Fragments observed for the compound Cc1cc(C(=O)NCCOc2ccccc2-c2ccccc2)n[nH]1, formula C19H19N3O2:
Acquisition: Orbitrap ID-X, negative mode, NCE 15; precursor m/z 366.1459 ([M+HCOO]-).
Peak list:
169.0651 (100, C12H9O-), 320.1400 (22, C19H18N3O2-), 150.0667 (6, C7H8N3O-), 44.9977 (4)
